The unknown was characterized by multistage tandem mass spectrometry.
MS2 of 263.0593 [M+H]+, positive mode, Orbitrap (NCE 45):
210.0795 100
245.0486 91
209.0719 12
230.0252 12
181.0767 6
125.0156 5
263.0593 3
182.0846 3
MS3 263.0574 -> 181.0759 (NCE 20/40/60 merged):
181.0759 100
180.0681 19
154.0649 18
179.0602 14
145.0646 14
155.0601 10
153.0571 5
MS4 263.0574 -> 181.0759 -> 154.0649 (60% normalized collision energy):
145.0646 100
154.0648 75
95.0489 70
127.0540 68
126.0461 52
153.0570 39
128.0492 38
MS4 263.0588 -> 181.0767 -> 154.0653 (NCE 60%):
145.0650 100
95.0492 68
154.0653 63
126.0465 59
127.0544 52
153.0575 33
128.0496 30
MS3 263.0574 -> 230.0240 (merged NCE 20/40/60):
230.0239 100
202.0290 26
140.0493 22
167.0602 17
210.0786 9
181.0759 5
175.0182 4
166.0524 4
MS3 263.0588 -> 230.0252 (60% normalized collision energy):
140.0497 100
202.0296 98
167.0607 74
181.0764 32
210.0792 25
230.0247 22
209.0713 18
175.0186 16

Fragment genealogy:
C13H12ClN2O2+ -(CH3ClO2)-> C12H9N2+ -(CHN)-> C11H8N+
C13H12ClN2O2+ -(CH3ClO2)-> C12H9N2+ -(CHN)-> C11H8N+
C13H12ClN2O2+ -(CH5O)-> C12H7ClN2O+
C13H12ClN2O2+ -(CH5O)-> C12H7ClN2O+
Q: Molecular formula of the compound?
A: C13H11ClN2O2
Q: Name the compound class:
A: Organoheterocyclic compounds > Pyridines and derivatives > Pyridinecarboxylic acids and derivatives
Q: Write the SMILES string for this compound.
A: Cc1c(Cl)cccc1Nc1ncccc1C(=O)O
Q: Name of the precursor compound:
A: Clonixin
